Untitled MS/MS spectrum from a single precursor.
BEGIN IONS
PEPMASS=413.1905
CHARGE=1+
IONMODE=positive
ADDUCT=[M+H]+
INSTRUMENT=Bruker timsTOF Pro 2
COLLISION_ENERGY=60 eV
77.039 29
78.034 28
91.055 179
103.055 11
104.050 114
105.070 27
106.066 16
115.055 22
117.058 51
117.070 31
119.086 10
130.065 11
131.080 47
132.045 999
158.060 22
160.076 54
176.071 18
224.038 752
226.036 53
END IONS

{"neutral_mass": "412.1821", "precursor_ion": "C23H29N2O3S+", "fragments": "224.038 C10H10NO3S+; 160.076 C10H10NO+; 132.045 C8H6NO+; 117.070 C9H9+; 117.058 C8H7N+; 104.050 C7H6N+; 91.055 C7H7+", "diagnostic_ions": "91.055 = benzyl/tropylium; 77.039 = phenyl", "formula": "C23H28N2O3S", "rdbe": "11", "groups": "amide; aniline nitrogen; sulfonamide; benzene ring; pyrrolidine", "smiles": "CCC(c1ccccc1)C1CCCN1C(=O)c1ccc(N2CCCS2(=O)=O)cc1"}
